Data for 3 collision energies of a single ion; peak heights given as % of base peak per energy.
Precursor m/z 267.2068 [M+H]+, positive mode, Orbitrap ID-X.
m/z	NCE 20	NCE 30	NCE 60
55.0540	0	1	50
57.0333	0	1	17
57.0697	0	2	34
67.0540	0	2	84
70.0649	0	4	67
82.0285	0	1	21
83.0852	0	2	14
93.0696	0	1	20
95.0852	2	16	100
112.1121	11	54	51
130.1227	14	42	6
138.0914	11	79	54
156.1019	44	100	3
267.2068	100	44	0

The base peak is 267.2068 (C15H27N2O2+) when the collision energy is low and 95.0852 (C7H11+) when it is high.
{"fragments": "156.1019 C8H14NO2+, 138.0914 C8H12NO+, 130.1227 C7H16NO+, 112.1121 C7H14N+, 95.0852 C7H11+, 93.0696 C7H9+, 83.0852 C6H11+, 82.0285 C4H4NO+", "formula": "C15H26N2O2", "smiles": "CC1(C)CN(C(=O)NCC2=CCCCC2)CCC1O"}
